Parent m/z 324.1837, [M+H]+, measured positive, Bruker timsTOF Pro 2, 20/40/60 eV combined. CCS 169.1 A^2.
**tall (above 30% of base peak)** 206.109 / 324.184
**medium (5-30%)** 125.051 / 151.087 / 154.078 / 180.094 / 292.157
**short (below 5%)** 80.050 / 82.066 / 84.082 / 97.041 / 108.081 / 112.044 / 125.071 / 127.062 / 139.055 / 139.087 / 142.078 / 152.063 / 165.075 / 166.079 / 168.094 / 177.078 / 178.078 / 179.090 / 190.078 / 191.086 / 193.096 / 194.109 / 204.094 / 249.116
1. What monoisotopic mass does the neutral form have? 323.1758
2. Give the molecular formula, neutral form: C15H22FN5O2
3. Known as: (3aR,7aS)-5-(6-ethyl-5-fluoropyrimidin-4-yl)-1-(2-methoxyethyl)-octahydro-1H-imidazo[4,5-c]pyridin-2-one
4. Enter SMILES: CCc1ncnc(N2CCC3C(C2)NC(=O)N3CCOC)c1F
